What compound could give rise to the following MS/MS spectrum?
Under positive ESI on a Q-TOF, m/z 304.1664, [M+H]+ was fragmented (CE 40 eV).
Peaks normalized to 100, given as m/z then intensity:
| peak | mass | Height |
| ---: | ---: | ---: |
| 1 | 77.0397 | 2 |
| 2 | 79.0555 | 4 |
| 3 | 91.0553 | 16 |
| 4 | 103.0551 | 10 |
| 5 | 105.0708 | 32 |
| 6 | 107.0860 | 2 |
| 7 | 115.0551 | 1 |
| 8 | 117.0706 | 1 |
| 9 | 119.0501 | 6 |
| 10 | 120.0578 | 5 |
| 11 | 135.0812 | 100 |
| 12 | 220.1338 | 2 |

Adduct [M+H]+ -> M = 304.1664 - 1.0073 = 303.1591 Da
Note: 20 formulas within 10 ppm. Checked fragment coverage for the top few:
C16H21N3O3 +2.7 ppm, 100%
C14H18FN7 -5.4 ppm, 100%
C10H22N7O2P +6.1 ppm, 99%
C9H18FN9O2 +7.8 ppm, 99%
Fragments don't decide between C16H21N3O3 and C14H18FN7 here. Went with C16H21N3O3 (+2.7 ppm, RDBE 8).
Reading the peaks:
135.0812 C9H11O+, loss of C7H11N3O2
119.0501 C8H7O+, loss of C8H15N3O2
105.0708 C8H9+, loss of C8H13N3O3
103.0551 C8H7+, loss of C8H15N3O3
91.0553 C7H7+, loss of C9H15N3O3; benzyl/tropylium
Cleaved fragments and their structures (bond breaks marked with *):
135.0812 *Cc1ccc(COC)cc1
119.0501 *c1ccc(COC)cc1
105.0708 *Cc1ccc(C*)cc1
103.0551 *Cc1ccc(C*)cc1
Match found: C16H21N3O3 / COCc1ccc(CN2CC(O)CC2c2nc(C)no2)cc1
